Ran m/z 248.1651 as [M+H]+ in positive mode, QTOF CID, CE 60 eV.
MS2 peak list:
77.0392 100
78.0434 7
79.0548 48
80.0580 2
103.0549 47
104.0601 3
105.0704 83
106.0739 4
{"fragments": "105.0704 C8H9+; 103.0549 C8H7+; 79.0548 C6H7+; 77.0392 C6H5+", "diagnostic_ions": "77.0392 = phenyl", "formula": "C15H21NO2", "smiles": "Cc1ccccc1CN1C(C)CCCC1C(=O)O"}
